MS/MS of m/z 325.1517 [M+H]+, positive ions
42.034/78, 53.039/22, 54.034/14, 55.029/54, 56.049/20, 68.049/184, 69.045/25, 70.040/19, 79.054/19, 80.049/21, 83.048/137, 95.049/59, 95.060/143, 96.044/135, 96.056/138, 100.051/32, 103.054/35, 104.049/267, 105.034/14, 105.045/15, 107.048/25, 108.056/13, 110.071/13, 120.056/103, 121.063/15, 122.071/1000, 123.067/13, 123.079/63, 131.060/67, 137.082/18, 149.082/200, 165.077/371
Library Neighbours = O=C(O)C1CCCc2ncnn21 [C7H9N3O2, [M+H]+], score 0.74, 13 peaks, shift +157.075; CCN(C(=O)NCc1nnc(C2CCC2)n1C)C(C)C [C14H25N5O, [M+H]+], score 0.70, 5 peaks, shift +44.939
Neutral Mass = 324.1447
Formula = C15H16N8O
Precursor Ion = C15H17N8O+
Smiles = C1Cc2ncnn2CC1NC(=O)Cn1nnc(-c2ccccc2)n1
Name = 2-(5-phenyl-2H-1,2,3,4-tetrazol-2-yl)-N-{5H,6H,7H,8H-[1,2,4]triazolo[1,5-a]pyridin-6-yl}acetamide
Instrument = Orbitrap ID-X
Collision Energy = NCE 60
